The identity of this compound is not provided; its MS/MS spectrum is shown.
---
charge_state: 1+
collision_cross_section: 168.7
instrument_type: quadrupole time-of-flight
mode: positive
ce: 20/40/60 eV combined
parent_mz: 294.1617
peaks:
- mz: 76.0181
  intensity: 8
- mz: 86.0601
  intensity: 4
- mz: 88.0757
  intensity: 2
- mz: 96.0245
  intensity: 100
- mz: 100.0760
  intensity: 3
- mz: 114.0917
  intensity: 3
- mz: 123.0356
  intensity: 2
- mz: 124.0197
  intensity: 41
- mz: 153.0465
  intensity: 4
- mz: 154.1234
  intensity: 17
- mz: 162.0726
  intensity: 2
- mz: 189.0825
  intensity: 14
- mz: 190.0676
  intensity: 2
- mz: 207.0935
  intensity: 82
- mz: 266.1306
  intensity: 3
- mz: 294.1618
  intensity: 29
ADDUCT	[M+H]+
FORMULA	C15H20FN3O2
SMILES	N1(C(=O)c2ccc(F)cn2)CCC(N2CCOCC2)C1C
